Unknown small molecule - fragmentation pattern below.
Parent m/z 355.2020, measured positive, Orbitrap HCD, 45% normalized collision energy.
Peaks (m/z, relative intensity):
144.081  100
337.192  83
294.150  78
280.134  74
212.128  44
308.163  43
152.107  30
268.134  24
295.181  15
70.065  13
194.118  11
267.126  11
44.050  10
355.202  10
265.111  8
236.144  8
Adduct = [M+H]+
Precursor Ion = C21H27N2O3+
Fragments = 337.192 C21H25N2O2+; 294.150 C19H20NO2+; 144.081 C10H10N+
Neutral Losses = H2O (water) to 337.192
Formula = C21H26N2O3
Groups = ester; alcohol; methoxy; tertiary amine; benzene ring; indole; piperidine
Smiles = CCC12CCCN3CCc4c(n(c5ccccc45)C(O)(C(=O)OC)C1)C32
Name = vincamine
Main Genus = Vinca
